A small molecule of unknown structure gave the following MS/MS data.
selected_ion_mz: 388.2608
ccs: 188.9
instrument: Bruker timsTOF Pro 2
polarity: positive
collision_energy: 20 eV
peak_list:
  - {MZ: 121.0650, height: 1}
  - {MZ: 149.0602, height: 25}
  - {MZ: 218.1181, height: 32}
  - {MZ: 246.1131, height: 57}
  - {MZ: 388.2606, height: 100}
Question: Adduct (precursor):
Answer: [M+H]+
Question: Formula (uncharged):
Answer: C22H33N3O3
Question: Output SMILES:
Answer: CCOc1ccccc1C(=O)N1CCCC1C(=O)N1CCC(CN(C)CC)C1
